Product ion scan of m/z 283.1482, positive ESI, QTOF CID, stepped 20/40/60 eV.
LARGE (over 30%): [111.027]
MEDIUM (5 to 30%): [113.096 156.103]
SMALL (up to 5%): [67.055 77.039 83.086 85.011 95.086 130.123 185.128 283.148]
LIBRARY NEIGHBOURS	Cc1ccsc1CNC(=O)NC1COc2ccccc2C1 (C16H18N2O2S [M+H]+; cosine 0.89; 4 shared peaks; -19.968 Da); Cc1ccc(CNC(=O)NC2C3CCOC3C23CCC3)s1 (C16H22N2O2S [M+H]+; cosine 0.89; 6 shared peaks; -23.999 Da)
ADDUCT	[M+H]+
FORMULA	C14H22N2O2S
FRAGMENTS	156.103 C8H14NO2+; 130.123 C7H16NO+; 113.096 C7H13O+; 111.027 C6H7S+; 95.086 C7H11+
SMILES	CC(NC(=O)NCc1sccc1C)C1CCOCC1
